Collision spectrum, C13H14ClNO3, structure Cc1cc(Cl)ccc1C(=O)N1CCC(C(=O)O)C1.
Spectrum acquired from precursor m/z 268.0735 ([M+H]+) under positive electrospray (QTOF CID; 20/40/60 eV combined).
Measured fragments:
153.0110; 1.00 "C8H6ClO+",
125.0158; 0.50 "C7H6Cl+",
89.0388; 0.10 "C7H5+",
268.0748; 0.10 "C13H15ClNO3+",
98.9999; 0.06
